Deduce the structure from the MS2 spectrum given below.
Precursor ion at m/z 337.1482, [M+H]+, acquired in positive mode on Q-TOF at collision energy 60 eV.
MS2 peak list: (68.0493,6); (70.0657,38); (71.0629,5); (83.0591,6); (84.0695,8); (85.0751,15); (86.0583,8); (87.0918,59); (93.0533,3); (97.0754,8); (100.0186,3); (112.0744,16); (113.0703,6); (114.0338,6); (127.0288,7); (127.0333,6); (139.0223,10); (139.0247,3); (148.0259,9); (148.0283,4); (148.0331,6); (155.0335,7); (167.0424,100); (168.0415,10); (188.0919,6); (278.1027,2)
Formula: C16H18F2N4O2
Groups: amide, aniline nitrogen, nitrile, benzene ring, piperazine, aryl fluoride
Smiles: CC(=O)N1CCN(C(=O)CCNc2c(F)cc(C#N)cc2F)CC1
